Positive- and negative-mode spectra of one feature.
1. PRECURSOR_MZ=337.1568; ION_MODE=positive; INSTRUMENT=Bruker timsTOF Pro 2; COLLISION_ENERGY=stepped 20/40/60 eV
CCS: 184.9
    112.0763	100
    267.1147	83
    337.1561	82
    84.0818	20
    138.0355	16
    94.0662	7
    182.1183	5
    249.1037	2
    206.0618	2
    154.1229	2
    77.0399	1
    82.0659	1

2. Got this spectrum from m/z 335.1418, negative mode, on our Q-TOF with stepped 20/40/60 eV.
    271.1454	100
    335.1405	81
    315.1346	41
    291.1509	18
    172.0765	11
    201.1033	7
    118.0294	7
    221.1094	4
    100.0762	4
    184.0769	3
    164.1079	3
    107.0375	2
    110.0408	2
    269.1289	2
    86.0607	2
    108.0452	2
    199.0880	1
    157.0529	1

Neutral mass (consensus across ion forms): 336.1495 from 337.1568 as [M+H]+; 336.1491 from 335.1418 as [M-H]-
{"formula": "C17H21FN2O4", "fragments": "from the [M-H]- precursor, 315.1346 C17H19N2O4-, 291.1509 C16H20FN2O2-, 271.1454 C16H19N2O2-, 201.1033 C12H13N2O-, 172.0765 C11H10NO-", "smiles": "CC(C)C(=O)N1CCC(C(=O)Nc2ccc(C(=O)O)cc2F)CC1"}
